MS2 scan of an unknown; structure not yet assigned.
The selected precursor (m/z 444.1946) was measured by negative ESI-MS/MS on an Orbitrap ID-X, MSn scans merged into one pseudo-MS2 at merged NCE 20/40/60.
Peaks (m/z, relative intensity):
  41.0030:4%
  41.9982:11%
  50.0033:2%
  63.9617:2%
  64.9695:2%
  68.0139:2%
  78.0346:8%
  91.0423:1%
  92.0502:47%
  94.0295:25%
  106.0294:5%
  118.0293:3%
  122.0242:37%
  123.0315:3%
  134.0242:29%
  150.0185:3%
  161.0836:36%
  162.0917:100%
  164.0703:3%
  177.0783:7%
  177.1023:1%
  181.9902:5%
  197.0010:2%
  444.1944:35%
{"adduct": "[M-H]-", "formula": "C23H31N3O4S", "smiles": "c1(S(=O)(=O)NCCCN2CCOC(c3ccccc3)C2)ccc(NC(=O)C(C)C)cc1"}
